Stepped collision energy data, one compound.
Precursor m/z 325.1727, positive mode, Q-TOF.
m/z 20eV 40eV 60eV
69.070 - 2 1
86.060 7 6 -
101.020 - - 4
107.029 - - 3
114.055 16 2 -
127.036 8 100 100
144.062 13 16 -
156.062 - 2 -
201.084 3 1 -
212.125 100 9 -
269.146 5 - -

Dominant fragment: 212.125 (C12H16F2N+) at low energy, 127.036 (C7H5F2+) at high energy.
ADDUCT: [M+H]+
FRAGMENTS: 212.125 C12H16F2N+; 144.062 C7H8F2N+; 127.036 C7H5F2+; 114.055 C5H8NO2+
FORMULA: C17H22F2N2O2
SMILES: CCC(=O)NCC(=O)N(Cc1cc(F)ccc1F)C1CCCC1
